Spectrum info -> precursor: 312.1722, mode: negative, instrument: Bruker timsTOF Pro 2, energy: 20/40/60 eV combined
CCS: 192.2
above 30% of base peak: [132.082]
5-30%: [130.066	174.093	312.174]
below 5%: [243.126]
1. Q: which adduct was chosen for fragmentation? [M-H]-
2. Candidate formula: C18H23N3O2
3. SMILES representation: c1cc(NC(=O)CCCc2nc(CCC)no2)cc2c1CCC2
